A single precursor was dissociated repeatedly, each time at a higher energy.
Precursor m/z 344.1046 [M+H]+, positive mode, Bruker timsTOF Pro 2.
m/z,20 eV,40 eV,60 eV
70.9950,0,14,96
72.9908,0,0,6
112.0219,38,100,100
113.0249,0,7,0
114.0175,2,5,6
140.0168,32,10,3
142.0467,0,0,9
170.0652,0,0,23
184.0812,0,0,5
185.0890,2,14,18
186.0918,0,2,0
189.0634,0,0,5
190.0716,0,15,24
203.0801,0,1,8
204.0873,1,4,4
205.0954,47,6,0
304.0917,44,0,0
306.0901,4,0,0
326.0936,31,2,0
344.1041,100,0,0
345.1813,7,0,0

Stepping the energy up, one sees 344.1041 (C15H17F3N3OS+) lose its lead to 112.0219 (C5H6NS+).
fragments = 326.0936 C15H15F3N3S+; 304.0917 C15H15FN3OS+; 205.0954 C9H12F3N2+; 185.0890 C9H11F2N2+; 140.0168 C6H6NOS+; 112.0219 C5H6NS+
formula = C15H16F3N3OS
smiles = N(C(=O)Cc1csc(C)n1)c1ccc(N(C)C)cc1C(F)(F)F
